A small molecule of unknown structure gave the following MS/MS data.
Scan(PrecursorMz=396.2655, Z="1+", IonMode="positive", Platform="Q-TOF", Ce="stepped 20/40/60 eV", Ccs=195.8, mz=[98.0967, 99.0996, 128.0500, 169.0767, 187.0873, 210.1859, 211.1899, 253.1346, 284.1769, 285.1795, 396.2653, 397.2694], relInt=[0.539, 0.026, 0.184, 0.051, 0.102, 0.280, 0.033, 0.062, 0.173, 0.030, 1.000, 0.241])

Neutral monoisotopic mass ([M+H]+): 396.2655 - 1.0073 = 395.2582 Da
Tolerance 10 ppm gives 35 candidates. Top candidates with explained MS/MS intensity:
C15H35FN7O2P +2.1 ppm, 61%
C24H33N3O2 +2.4 ppm, 81%
C14H31F2N9O2 +3.4 ppm, 61%
C16H37N5O4S +4.0 ppm, 58%
C17H30FN9O +6.3 ppm, 64%
C24H33N3O2 accounts for the largest share of fragment intensity and is selected (+2.4 ppm, RDBE 10).
Main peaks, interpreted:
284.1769 C17H22N3O+, loss of C7H12O
210.1859 C13H24NO+, loss of C11H10N2O
187.0873 C11H11N2O+, loss of C13H23NO
128.0500 C9H6N+, loss of C15H28N2O2
98.0967 C6H12N+, loss of C18H22N2O2
Suggested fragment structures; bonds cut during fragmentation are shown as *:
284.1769 *N1CCCC(N(C)C(=O)c2nccc3ccccc23)CC1
210.1859 *C1CCCN(C(=O)CC(CC)CC)CC1
187.0873 *N(C)C(=O)c1nccc2ccccc12
128.0500 *c1nccc2ccccc12
Formula C24H33N3O2 - structure CCC(CC)CC(=O)N1CCCC(N(C)C(=O)c2nccc3ccccc23)CC1.
